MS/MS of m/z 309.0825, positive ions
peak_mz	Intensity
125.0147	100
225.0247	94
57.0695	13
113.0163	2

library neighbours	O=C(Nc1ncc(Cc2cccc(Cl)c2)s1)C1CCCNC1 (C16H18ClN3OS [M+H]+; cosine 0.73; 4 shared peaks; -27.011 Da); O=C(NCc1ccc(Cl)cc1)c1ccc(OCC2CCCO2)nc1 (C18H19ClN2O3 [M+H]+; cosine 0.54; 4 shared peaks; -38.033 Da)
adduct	[M+H]+
neutral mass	308.0750
formula	C15H17ClN2OS
fragments	225.0247 C10H10ClN2S+; 125.0147 C7H6Cl+; 57.0695 C4H9+
smiles	c1(Cl)ccccc1Cc1cnc(NC(=O)CCCC)s1
instrument	Orbitrap ID-X
collision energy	NCE 60
